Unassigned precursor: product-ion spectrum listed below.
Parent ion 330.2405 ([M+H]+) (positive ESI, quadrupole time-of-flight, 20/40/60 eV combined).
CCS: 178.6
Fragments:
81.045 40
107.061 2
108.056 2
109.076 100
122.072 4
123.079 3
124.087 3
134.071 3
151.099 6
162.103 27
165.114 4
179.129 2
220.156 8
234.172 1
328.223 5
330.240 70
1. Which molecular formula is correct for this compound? C17H27N7
2. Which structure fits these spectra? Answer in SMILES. CCn1cc(CN2CCCN(c3ccnc(N(C)C)n3)CC2)cn1
